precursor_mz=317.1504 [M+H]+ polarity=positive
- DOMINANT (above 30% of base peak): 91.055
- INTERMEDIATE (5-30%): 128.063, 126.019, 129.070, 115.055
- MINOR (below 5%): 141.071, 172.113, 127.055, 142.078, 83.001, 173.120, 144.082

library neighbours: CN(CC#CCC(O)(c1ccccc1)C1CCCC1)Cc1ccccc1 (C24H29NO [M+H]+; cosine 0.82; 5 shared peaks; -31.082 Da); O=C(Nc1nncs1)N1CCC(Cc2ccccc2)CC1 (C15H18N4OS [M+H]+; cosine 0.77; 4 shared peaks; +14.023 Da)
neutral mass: 316.1423
candidate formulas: C17H20N2O4 (+2.6 ppm), C15H22F2N2OS (+3.3 ppm), C7H19ClF2N10 (-6.2 ppm), C7H22Cl2N10 (+8.0 ppm); 45 CHNOPSFCl formulas within 10 ppm
formula: C17H20N2O4
precursor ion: C17H21N2O4+
smiles: COc1cc(C(=O)N2CCCC(CO)(c3ccccc3)C2)on1
instrument: Bruker timsTOF Pro 2
collision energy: 60 eV
ccs: 171.9
